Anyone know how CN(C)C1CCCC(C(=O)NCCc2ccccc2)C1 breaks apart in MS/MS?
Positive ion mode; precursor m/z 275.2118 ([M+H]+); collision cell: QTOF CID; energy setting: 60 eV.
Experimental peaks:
1) 77.0390	48
2) 79.0546	42
3) 81.0703	8
4) 103.0546	37
5) 105.0703	100
6) 130.0657	3
CCS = 165.2
